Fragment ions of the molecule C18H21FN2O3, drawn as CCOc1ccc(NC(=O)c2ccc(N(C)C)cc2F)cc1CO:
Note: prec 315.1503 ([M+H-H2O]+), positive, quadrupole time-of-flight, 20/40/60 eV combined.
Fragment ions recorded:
abundant [30-100%]: 166.067. less abundant [5-30%]: 138.072,315.151,97.045,123.049. low abundance [0-5%]: 109.045,110.052,77.039,91.054,118.065.
CCS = 175.9
